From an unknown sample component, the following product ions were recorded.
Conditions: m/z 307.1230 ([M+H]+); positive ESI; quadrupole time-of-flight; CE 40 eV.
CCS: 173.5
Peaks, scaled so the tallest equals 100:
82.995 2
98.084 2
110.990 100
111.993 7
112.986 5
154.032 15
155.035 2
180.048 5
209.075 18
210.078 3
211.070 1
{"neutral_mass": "306.1150", "fragments": "209.075 C10H13N2OS+; 154.032 C7H8NOS+; 110.990 C5H3OS+", "formula": "C14H18N4O2S", "groups": "amide; tertiary amine; piperazine; thiophene", "smiles": "CCc1nnc(CN2CCN(C(=O)c3ccsc3)CC2)o1"}
